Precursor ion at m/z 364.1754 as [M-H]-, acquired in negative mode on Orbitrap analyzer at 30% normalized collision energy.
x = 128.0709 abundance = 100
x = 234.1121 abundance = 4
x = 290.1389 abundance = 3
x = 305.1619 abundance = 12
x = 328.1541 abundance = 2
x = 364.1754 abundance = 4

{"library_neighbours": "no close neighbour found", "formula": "C19H27NO6", "smiles": "CCC(C(=O)N1CCCCC1C(=O)O)c1cc(OC)c(OC)c(OC)c1"}
